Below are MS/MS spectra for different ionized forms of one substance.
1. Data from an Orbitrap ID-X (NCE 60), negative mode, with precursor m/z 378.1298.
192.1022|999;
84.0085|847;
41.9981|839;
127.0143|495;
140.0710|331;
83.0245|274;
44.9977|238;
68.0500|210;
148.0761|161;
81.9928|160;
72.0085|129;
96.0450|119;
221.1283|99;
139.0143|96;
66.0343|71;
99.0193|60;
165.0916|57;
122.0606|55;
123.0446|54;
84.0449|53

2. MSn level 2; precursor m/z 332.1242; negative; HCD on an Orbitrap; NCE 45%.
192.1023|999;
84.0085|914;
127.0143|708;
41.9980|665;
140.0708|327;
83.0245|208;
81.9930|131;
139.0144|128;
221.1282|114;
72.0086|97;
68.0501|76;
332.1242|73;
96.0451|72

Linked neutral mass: 333.1316 from 378.1298 as [M+HCOO]-, 333.1315 from 332.1242 as [M-H]-
Question: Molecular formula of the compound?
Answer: C16H19N3O5
Question: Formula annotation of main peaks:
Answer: from the [M+HCOO]- precursor, 192.1022 C11H14NO2-; 140.0710 C7H10NO2-; 127.0143 C4H3N2O3-; 84.0085 C3H2NO2-; 41.9981 CNO-
Question: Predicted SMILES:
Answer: C1(NC(=O)C2CC3CCC2O3)C2CN(C(=O)c3coc(=O)[nH]3)CC21
